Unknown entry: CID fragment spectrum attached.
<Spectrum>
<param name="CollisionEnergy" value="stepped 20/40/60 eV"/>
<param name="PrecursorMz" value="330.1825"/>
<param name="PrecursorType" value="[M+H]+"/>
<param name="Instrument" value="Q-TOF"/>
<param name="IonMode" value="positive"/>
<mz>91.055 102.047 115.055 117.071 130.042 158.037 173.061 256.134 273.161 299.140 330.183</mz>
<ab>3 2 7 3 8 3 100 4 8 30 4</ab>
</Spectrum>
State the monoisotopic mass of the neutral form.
329.1739
What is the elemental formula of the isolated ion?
C18H24N3O3+
What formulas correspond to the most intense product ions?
299.140 C17H19N2O3+, 273.161 C16H21N2O2+, 256.134 C16H18NO2+, 173.061 C11H9O2+, 130.042 C7H4N3+, 115.055 C9H7+, 91.055 C7H7+
Propose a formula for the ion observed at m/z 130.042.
C7H4N3+
Neutral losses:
CH5N (methylamine) to 299.140
Fingerprint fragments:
91.055 = benzyl/tropylium
Q: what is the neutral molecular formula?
C18H23N3O3
What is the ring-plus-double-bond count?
9
Groups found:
amide, urea, benzene ring, piperidine, furan
Suggested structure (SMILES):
CCc1ccc2occ(C(=O)N3CCC(NC(=O)NC)CC3)c2c1
